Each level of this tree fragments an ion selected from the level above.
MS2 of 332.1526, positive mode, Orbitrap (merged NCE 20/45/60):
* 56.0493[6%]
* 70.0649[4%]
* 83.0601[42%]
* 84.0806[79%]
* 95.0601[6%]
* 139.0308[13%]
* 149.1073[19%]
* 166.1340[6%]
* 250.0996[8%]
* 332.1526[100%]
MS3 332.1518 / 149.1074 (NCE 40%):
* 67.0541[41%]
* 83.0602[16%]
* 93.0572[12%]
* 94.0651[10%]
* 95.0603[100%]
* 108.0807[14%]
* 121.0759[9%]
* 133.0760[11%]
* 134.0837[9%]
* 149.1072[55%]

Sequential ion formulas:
C18H23ClN3O+, minus C9H10ClNO gives C9H13N2+
Q: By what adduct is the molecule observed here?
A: [M+H]+
Q: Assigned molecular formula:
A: C18H22ClN3O
Q: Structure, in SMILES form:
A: C(=O)(CCc1cccc(Cl)c1)N1CCCCC1c1ccnn1C
